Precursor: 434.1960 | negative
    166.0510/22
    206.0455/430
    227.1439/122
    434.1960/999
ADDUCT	[M-H]-
FORMULA	C26H29NO5
SMILES	COC(=O)c1ccc(O)c(NC(=O)COc2ccc(C34CC5CC(CC(C5)C3)C4)cc2)c1
INSTRUMENT	Orbitrap ID-X
COLLISION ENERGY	20% (normalized)
